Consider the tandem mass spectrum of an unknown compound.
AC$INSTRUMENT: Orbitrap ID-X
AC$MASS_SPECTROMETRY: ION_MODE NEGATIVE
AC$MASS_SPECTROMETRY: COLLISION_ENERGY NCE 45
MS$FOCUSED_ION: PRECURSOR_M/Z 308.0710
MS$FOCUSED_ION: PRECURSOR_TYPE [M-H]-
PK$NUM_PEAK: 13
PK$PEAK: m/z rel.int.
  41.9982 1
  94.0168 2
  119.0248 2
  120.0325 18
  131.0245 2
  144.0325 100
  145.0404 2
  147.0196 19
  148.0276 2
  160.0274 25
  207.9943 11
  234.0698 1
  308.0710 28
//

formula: C13H15N3O4S
smiles: O=c1cnc2cc(S(=O)(=O)N3CCCC(O)C3)ccc2[nH]1
